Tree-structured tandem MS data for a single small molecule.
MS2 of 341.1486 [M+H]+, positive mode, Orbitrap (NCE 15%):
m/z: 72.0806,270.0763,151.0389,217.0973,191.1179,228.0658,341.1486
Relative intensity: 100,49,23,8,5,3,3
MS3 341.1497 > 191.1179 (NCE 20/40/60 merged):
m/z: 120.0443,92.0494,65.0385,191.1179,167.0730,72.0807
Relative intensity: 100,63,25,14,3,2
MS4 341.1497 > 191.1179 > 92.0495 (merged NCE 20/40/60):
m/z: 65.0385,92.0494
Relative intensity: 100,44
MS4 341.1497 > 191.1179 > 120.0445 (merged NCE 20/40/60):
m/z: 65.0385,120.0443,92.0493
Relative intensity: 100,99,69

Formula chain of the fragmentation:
C19H21N2O4+ -(C8H6O3)-> C11H15N2O+ -(C5H9NO)-> C6H6N+
C19H21N2O4+ -(C8H6O3)-> C11H15N2O+ -(C4H9N)-> C7H6NO+
Q: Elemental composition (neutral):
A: C19H20N2O4
Q: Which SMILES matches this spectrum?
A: Cc1cc(=O)oc(C)c1C(=O)Nc1ccccc1C(=O)N1CCCC1
